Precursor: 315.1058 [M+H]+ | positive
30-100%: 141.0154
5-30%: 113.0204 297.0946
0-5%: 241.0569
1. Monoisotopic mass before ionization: 314.0979
2. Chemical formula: C16H12F2N4O
3. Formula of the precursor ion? C16H13F2N4O+
4. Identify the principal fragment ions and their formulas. 297.0946 C16H11F2N4+; 141.0154 C7H3F2O+; 113.0204 C6H3F2+
5. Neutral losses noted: H2O (water) to 297.0946
6. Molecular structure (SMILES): Fc1ccc(F)cc1C(=O)Nc1ccccc1-c1nncn1C
7. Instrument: Bruker timsTOF Pro 2
8. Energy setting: 40 eV
9. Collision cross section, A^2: 167.8
